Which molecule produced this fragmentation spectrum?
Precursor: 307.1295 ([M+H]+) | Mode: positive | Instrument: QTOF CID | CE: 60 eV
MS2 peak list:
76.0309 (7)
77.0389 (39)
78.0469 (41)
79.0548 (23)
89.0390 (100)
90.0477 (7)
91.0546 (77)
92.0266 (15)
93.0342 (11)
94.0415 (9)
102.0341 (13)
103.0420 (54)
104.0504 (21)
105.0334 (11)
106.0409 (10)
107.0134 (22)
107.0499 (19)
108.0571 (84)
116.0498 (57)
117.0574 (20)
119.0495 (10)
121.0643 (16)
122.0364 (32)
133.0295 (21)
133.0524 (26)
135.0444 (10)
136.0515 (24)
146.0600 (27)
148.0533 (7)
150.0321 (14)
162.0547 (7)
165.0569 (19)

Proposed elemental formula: C15H18N2O5. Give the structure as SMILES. COc1ccc(OC)c(-c2cc(C(=O)NCC(C)O)no2)c1.
